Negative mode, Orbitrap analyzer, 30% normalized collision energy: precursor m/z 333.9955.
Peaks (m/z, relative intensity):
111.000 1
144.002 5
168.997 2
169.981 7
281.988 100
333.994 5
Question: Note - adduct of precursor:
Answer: [M-H]-
Question: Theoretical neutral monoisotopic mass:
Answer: 335.0028
Question: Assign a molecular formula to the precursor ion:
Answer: C15H7Cl2FN3O-
Question: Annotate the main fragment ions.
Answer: 144.002 C6H4ClFN-
Question: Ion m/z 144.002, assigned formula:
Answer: C6H4ClFN-
Question: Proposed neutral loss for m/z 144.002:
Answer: C9H3ClN2O
Question: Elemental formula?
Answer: C15H8Cl2FN3O
Question: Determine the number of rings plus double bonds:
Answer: 12
Question: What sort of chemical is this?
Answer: Phenylhydrazines
Question: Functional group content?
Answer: ketone; aniline nitrogen; nitrile; benzene ring; aryl fluoride; aryl chloride
Question: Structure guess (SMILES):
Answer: N#CC(=NNc1ccc(F)c(Cl)c1)C(=O)c1ccc(Cl)cc1
Question: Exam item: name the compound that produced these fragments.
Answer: SC99
